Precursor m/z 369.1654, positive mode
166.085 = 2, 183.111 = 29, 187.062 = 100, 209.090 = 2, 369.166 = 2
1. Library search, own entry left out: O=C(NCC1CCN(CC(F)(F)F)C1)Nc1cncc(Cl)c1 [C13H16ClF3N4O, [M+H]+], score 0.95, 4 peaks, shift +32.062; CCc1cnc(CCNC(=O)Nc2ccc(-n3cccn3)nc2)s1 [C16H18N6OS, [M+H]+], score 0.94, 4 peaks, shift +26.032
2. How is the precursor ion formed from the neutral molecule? [M+H]+
3. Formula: C16H19F3N6O
4. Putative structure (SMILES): O=C(NCC1CCN(CC(F)(F)F)C1)Nc1ccc(-n2cccn2)nc1
5. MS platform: Bruker timsTOF Pro 2
6. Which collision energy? 20 eV
7. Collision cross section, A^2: 186.9
